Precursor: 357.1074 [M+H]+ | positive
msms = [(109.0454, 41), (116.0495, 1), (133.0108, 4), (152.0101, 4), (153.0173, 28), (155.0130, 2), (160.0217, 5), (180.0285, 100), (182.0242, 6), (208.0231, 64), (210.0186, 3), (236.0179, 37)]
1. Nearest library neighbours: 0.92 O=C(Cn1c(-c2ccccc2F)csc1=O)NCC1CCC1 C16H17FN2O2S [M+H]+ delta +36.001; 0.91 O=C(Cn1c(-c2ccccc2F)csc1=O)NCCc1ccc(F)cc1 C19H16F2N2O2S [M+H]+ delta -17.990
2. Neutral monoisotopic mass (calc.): 356.0995
3. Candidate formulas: C19H17FN2O2S (+1.8 ppm), C14H13ClN10 (-3.4 ppm), C12H19F6O3P (+7.1 ppm); 113 CHNOPSFCl formulas within 10 ppm
4. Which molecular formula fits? C19H17FN2O2S
5. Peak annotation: 236.0179 C11H7FNO2S+, 208.0231 C10H7FNOS+, 180.0285 C9H7FNS+, 160.0217 C9H6NS+, 109.0454 C7H6F+
6. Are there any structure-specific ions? 109.0454 = fluorobenzyl
7. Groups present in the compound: amide, benzene ring, thiazole, aryl fluoride
8. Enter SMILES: CCc1ccc(NC(=O)Cn2c(-c3cccc(F)c3)csc2=O)cc1
9. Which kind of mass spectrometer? Bruker timsTOF Pro 2
10. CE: stepped 20/40/60 eV
11. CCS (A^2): 184.5
